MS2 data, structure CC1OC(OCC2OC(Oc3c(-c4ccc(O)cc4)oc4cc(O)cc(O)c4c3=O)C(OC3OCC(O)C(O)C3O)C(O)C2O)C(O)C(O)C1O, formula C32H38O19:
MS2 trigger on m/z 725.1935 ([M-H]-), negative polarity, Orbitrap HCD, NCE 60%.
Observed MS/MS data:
284.0317;1.000 C15H8O6-,
255.0289;0.973 C14H7O5-,
227.0341;0.465,
285.0395;0.120 C15H9O6-,
256.0371;0.084 C14H8O5-,
151.0028;0.061 C7H3O4-,
229.0493;0.041
